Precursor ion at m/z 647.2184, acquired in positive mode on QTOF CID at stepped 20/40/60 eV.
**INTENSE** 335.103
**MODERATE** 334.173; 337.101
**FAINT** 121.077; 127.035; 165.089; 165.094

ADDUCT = [2M+Na]+
FORMULA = C14H20N2O4S
FRAGMENTS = 335.103 C14H20N2NaO4S+
SMILES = CCOc1ccc(S(=O)(=O)N2CCC(C(N)=O)CC2)cc1
NAME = 1-(4-ethoxybenzenesulfonyl)piperidine-4-carboxamide
